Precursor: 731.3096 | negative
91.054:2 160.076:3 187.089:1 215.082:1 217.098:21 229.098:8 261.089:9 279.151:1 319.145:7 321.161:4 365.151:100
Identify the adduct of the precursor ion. [2M-H]-
Elemental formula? C21H22N2O4
What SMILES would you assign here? CC(=O)N1CCc2cc(C(=O)N(CCc3ccccc3)CC(=O)O)ccc21
Instrument: Bruker timsTOF Pro 2
CE: 40 eV
Collision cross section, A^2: 266.1
